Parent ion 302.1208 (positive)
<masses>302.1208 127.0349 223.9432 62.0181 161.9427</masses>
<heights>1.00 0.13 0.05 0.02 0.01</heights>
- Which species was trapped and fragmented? [M+H]+
- Formula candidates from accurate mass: C8H21FN5O2PS (-0.8 ppm), C15H13F2N5 (-1.3 ppm), C9H23N3O4S2 (+1.7 ppm), C14H17F2NO4 (+3.2 ppm), C11H25Cl2N3S (-3.7 ppm); 18 CHNOPSFCl formulas within 5 ppm
- What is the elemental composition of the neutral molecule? C15H13F2N5
- Precursor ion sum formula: C15H14F2N5+
- What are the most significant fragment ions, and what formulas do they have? 127.0349 C7H5F2+
- Compute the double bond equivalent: 11
- Annotated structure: Fc1cccc(F)c1CNc1ncnc2c1ncn2C1CC1
- Instrument: Orbitrap ID-X
- Collision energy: 20% (normalized)
